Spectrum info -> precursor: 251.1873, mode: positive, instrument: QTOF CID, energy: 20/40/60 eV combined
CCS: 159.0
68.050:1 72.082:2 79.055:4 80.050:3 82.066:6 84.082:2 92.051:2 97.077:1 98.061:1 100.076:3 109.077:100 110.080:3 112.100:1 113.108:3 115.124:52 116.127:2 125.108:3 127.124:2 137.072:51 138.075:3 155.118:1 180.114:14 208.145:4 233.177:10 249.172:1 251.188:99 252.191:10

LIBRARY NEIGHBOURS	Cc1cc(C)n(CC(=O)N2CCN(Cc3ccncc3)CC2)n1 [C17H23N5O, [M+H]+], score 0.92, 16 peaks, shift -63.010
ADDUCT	[M+H]+
FORMULA	C13H22N4O
PRECURSOR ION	C13H23N4O+
FRAGMENTS	137.072 C7H9N2O+; 115.124 C6H15N2+; 109.077 C6H9N2+
GROUPS	amide; tertiary amine; piperazine; pyrazole
SMILES	CCN1CCN(C(=O)Cn2nc(C)cc2C)CC1
